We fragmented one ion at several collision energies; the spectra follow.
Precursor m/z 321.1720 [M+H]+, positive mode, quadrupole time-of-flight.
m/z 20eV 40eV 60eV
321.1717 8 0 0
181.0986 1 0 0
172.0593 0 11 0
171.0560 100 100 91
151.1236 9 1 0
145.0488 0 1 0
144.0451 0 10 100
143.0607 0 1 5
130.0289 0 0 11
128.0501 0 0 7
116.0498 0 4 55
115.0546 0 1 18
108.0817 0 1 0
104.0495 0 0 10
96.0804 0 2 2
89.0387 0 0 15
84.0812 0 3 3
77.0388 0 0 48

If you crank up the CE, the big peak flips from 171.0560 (C10H7N2O+) to 144.0451 (C9H6NO+).
Chemical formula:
C19H20N4O
Molecular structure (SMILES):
N1(C(=O)c2c[nH]nc2-c2ccccc2)CCC(n2cccc2)CC1
